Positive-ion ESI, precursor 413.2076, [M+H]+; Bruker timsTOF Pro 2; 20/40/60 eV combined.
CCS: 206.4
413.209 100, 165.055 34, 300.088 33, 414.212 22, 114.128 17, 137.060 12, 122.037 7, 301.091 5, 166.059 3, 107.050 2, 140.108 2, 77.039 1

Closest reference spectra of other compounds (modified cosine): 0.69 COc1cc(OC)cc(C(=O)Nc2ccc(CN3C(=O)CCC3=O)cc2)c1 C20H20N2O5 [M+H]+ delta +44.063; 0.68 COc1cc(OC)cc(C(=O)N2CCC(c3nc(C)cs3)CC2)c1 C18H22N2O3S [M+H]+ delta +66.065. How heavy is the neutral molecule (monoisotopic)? 412.1998. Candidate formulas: C14H30F2N8S2 (+0.1 ppm), C23H28N2O5 (+1.2 ppm), C26H30F2S (-8.0 ppm); 104 CHNOPSFCl formulas within 10 ppm. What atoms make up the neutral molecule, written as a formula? C23H28N2O5. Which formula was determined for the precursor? C23H29N2O5+. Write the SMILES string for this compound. CCC1CCCN(C(=O)c2cc(NC(=O)c3cc(OC)cc(OC)c3)ccc2O)C1.
